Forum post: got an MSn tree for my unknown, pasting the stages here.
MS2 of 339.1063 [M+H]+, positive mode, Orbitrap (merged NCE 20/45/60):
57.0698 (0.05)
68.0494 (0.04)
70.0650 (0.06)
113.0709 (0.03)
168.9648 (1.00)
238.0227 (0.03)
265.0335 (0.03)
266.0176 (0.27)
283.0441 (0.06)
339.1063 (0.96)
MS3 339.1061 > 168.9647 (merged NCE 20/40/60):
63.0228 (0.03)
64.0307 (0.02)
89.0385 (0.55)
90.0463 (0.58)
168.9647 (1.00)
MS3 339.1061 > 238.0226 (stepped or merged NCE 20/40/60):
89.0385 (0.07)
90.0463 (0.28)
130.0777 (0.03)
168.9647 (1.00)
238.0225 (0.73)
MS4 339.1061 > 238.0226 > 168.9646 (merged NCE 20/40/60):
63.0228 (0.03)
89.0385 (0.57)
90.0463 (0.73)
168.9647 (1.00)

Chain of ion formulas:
C16H24BrN2O+ -(C9H18N2O)-> C7H6Br+
C16H24BrN2O+ -(C5H11NO)-> C11H13BrN+ -(C4H7N)-> C7H6Br+
Formula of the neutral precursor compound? C16H23BrN2O
What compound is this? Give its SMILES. CC(C)(C)NC(=O)C1CCN(Cc2ccccc2Br)C1
